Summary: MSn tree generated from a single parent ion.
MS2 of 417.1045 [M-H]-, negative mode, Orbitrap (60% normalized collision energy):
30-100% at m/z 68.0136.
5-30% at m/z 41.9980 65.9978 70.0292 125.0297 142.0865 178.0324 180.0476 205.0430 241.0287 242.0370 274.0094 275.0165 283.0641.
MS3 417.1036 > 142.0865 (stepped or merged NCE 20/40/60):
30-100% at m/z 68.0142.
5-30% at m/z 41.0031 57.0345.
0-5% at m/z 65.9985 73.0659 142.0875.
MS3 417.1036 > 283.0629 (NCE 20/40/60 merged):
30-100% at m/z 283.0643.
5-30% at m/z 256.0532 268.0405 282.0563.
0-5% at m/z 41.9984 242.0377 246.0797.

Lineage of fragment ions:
C21H22ClN2O3S- -(C14H10ClNOS)-> C7H12NO2-
Which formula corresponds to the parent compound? C21H23ClN2O3S. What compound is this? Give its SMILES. Cc1sc2c(c1C)C(c1ccc(Cl)cc1)=NC(CC(=O)OC(C)(C)C)C(=O)N2.
